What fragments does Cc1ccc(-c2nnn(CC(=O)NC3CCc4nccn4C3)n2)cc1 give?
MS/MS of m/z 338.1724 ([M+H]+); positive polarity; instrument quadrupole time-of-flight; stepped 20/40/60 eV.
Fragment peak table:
# S, 30-100%
310.167; 164.083 [C8H10N3O+]; 121.077 [C7H9N2+]
# M, 5-30%
95.061 [C5H7N2+]; 82.053 [C4H6N2+]; 119.062 [C7H7N2+]; 81.045 [C4H5N2+]; 137.095; 106.053 [C6H6N2+]; 282.161; 338.172 [C17H20N7O+]; 118.066
# W, 0-5%
162.103 [C9H12N3+]; 107.061 [C6H7N2+]; 148.089 [C8H10N3+]; 136.088 [C7H10N3+]
Ion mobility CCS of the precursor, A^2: 174.2
